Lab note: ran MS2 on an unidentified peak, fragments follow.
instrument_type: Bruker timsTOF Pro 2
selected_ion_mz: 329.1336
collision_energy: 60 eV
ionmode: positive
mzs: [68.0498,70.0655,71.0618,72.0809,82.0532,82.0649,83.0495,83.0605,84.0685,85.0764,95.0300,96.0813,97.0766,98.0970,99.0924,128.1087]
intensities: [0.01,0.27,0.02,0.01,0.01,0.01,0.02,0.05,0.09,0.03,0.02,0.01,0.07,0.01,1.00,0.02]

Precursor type [M+H]+; M(neutral) = 329.1336 - 1.0073 = 328.1263 Da.
Mass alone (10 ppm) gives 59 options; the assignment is C15H21FN2O3S, error +1.9 ppm, RDBE 6.
Going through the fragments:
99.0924 C5H11N2+, loss of C10H11FO3S
97.0766 C5H9N2+, loss of C10H13FO3S
84.0685 C4H8N2+, loss of C11H14FO3S
83.0605 C4H7N2+, loss of C11H15FO3S
70.0655 C4H8N+, loss of C11H14FNO3S
Possible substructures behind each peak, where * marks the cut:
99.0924 *CN1CCN(*)CC1
97.0766 *CN1CCN(*)CC1
84.0685 *N1CCN(*)CC1
83.0605 *N1CCN(*)CC1
Output: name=1-(2-fluorobenzenesulfonyl)-4-[(oxolan-3-yl)methyl]piperazine; formula=C15H21FN2O3S; smiles=O=S(=O)(c1ccccc1F)N1CCN(CC2CCOC2)CC1
